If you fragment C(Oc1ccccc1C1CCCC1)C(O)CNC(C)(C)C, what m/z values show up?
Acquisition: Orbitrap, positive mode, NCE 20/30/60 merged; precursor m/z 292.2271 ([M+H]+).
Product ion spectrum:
	56.0494; 256
	57.0698; 165
	67.0541; 21
	69.0697; 64
	74.0599; 293
	91.0541; 24
	105.0698; 167
	107.0490; 51
	121.0647; 93
	133.0648; 193
	150.0916; 24
	159.0806; 27
	168.1022; 167
	201.1279; 211
	236.1652; 999
	292.2284; 323
